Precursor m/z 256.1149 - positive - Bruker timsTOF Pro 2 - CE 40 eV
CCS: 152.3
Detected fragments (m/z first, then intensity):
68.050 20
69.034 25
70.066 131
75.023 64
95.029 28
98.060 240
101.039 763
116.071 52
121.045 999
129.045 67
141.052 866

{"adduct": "[M+H]+", "formula": "C13H15F2NO2", "smiles": "CC(c1cc(F)ccc1F)N1CCC(C(=O)O)C1"}
